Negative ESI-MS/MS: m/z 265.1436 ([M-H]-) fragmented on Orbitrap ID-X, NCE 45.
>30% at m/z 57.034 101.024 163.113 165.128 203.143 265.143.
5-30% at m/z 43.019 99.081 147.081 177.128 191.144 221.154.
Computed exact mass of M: 266.1518. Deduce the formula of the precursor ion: C15H21O4-. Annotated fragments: 203.143 C14H19O-; 163.113 C11H15O-; 57.034 C3H5O-. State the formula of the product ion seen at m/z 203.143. C14H19O-. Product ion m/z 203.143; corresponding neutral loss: CH2O3. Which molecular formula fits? C15H22O4. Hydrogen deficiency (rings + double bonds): 5. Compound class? Diterpenoids. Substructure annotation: carboxylic acid, ketone, alcohol. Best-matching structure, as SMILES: CC1C(=O)CC2C3C(O)CC(C(=O)O)C12CC3(C)C.
